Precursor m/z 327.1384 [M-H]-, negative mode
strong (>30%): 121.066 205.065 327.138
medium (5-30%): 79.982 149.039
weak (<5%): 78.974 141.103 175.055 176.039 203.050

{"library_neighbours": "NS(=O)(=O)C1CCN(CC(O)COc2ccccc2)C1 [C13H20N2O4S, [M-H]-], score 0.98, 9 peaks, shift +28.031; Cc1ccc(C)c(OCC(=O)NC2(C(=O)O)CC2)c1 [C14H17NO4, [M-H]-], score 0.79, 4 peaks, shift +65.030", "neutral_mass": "328.1457", "candidate_formulas": "C15H24N2O4S (0.0 ppm), C18H21ClN4 (+0.6 ppm), C8H19ClF2N10 (+1.8 ppm); 50 CHNOPSFCl formulas within 10 ppm", "formula": "C15H24N2O4S", "fragments": "205.065 C7H13N2O3S-, 149.039 C4H9N2O2S-, 121.066 C8H9O-, 79.982 H2NO2S-", "smiles": "C1CN(CC(O)COc2cc(C)ccc2C)CC1S(N)(=O)=O", "instrument": "Bruker timsTOF Pro 2", "collision_energy": "stepped 20/40/60 eV", "ccs": "181.7"}
